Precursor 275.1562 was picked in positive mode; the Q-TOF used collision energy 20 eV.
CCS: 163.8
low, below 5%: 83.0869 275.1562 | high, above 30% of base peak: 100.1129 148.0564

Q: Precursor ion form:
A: [M+H]+
Q: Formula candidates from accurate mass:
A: C16H19FN2O (+2.9 ppm), C16H22N2S (-5.3 ppm), C10H21F3N2O3 (-5.5 ppm), C19H18N2 (+7.0 ppm); 16 CHNOPSFCl formulas within 10 ppm
Q: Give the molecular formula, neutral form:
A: C16H19FN2O
Q: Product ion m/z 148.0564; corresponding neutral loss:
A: C7H13NO
Q: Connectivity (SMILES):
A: CC(C)C1(NC(=O)Cc2c[nH]c3cc(F)ccc23)CC1
